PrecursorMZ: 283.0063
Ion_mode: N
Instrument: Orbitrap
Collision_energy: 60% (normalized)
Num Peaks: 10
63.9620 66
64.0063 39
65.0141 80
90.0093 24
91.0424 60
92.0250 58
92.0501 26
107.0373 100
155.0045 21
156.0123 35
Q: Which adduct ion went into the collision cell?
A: [M-H]-
Q: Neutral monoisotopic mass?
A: 284.0135
Q: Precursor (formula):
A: C10H8ClN4O2S-
Q: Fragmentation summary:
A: 156.0123 C6H6NO2S-; 92.0501 C6H6N-; 92.0250 C4H2N3-; 91.0424 C6H5N-; 63.9620 O2S-
Q: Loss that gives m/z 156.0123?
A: C4H2ClN3
Q: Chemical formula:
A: C10H9ClN4O2S
Q: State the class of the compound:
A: Benzenoids > Benzene and substituted derivatives > Benzenesulfonamides
Q: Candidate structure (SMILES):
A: Nc1ccc(S(=O)(=O)Nc2cncc(Cl)n2)cc1
Q: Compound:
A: Sulfaclozine
